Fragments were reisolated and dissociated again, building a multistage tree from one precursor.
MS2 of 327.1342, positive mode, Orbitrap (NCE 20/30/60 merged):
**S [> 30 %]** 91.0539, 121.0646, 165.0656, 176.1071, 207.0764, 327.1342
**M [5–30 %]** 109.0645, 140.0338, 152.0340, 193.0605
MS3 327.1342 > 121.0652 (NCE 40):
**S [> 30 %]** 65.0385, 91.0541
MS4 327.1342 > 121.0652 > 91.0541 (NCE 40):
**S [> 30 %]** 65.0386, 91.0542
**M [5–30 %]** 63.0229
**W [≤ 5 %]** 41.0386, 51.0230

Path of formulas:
C18H19N2O4+ -(C10H10N2O3)-> C8H9O+ -(CH2O)-> C7H7+
Adduct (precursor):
[M+H]+
What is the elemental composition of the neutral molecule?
C18H18N2O4
Tentative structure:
c1ccc(CN(C(=O)c2cncc(C(=O)O)c2)C2CC2)c(OC)c1
